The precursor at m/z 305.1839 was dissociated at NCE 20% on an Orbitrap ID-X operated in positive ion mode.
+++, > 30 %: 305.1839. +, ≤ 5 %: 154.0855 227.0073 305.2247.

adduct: [M+Na]+
formula: C15H26N2O3
smiles: O=C1CCCCCN1CC(=O)N1CCCCC1CCO
